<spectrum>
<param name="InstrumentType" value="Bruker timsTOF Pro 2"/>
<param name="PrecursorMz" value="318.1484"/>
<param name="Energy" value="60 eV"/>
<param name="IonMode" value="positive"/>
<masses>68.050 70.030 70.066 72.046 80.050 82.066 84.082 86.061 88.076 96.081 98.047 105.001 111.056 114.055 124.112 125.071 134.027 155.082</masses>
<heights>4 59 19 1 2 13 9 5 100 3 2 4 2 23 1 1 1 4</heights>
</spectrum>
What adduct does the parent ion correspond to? [M+H]+
Neutral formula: C13H23N3O4S
Structure, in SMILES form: O=C(NC1CCCN(S(=O)(=O)C2CC2)C1)N1CCOCC1
Compound: N-[(3R)-1-(cyclopropanesulfonyl)piperidin-3-yl]morpholine-4-carboxamide
